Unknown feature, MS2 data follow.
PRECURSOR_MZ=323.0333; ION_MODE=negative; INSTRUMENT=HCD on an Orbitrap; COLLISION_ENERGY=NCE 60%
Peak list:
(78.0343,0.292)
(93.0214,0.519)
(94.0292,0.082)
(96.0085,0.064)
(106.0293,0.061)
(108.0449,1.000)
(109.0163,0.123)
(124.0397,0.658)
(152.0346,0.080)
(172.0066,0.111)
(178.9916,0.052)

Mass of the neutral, [M-H]- basis: 323.0333 + 1.0073 = 324.0406 Da
Searched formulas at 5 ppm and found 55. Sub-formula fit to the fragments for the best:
C8H13ClN6O4S -0.5 ppm, 100%
C7H10F5N4O3P -1.5 ppm, 98%
C11H14F2N2O3S2 -2.5 ppm, 100%
C13H12N2O6S -3.2 ppm, 100%
Tie-break: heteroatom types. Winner C13H12N2O6S (-3.2 ppm, RDBE 9); runner-up C8H13ClN6O4S needs more element kinds.
Here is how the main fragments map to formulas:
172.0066 C6H6NO3S-, loss of C7H5NO3
124.0397 C6H6NO2-, loss of C7H5NO4S
108.0449 C6H6NO-, loss of C7H5NO5S
93.0214 C5H3NO-, loss of C8H8NO5S
78.0343 C5H4N-, loss of C8H7NO6S
Conclusion: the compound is COc1cncc(S(=O)(=O)Nc2ccc(C(=O)O)cc2O)c1, formula C13H12N2O6S.
